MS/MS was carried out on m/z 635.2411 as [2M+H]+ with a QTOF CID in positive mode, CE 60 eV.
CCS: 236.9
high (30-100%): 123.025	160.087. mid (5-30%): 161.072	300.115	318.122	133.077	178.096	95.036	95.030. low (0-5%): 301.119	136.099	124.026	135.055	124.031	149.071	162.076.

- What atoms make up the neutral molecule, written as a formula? C16H16FN3O3
- Exercise: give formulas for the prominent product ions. 178.096 C9H12N3O+, 160.087 C9H10N3+, 149.071 C8H9N2O+, 135.055 C7H7N2O+, 123.025 C7H4FO+
- Structural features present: carboxylic acid; amide; benzene ring; piperidine; pyrazole; aryl fluoride
- Can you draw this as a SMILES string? O=C(O)c1cn[nH]c1C1CCCCN1C(=O)c1cccc(F)c1
- Substance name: 5-[1-(3-fluorobenzoyl)piperidin-2-yl]-1H-pyrazole-4-carboxylic acid
